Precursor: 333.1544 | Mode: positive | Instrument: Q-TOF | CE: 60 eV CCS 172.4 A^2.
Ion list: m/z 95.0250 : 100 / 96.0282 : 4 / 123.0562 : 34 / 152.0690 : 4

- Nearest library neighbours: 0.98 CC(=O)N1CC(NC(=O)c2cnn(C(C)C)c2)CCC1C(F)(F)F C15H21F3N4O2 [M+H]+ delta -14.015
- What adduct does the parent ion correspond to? [M+H]+
- Neutral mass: 332.1460
- Which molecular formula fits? C14H19F3N4O2
- Write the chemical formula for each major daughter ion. 152.0690 C6H9F3N+
- Please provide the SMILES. CCn1cc(C(=O)NC2CCC(C(F)(F)F)N(C(C)=O)C2)cn1
- What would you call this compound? N-[1-acetyl-6-(trifluoromethyl)piperidin-3-yl]-1-ethyl-1H-pyrazole-4-carboxamide
